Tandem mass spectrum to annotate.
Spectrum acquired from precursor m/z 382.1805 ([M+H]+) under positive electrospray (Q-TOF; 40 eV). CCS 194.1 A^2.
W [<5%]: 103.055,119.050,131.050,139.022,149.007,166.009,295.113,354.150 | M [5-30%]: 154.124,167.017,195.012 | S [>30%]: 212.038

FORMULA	C18H27N3O4S
RDBE	7
SMILES	Cc1cc(C(=O)N2CCC(N3CCOCC3)C2C)cc(S(N)(=O)=O)c1C
